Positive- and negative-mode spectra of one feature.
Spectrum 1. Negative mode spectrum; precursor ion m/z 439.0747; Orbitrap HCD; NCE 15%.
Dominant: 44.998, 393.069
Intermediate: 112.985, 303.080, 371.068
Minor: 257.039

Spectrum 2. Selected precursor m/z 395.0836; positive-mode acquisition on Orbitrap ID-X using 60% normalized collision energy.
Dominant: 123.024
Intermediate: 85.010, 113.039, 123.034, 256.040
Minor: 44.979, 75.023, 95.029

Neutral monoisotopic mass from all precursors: 394.0765 from 439.0747 as [M+HCOO]-, 394.0763 from 395.0836 as [M+H]+.
Q: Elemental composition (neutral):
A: C19H14F4N2OS
Q: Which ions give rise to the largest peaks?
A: from the [M+H]+ precursor, 256.040 C12H9F3NS+; 123.024 C7H4FO+
Q: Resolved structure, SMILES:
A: c1cc(F)ccc1C(=O)NCCc1csc(-c2ccc(C(F)(F)F)cc2)n1
